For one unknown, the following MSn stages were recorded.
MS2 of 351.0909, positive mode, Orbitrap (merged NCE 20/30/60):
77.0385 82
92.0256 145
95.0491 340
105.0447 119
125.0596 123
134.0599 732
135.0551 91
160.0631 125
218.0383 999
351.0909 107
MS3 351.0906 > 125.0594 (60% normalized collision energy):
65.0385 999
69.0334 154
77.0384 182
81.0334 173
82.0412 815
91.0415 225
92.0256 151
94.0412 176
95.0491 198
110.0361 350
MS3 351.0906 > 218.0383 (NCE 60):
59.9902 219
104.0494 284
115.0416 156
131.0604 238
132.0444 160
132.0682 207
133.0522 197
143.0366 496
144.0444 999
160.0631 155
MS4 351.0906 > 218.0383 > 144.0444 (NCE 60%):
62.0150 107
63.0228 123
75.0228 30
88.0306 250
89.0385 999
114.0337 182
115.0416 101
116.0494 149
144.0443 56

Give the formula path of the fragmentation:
C18H15N4O2S+ -(C8H7NO)-> C10H8N3OS+
ADDUCT	[M+H]+
FORMULA	C18H14N4O2S
SMILES	COc1ccc(C2Nn3c(nnc3-c3cc4ccccc4o3)S2)cc1
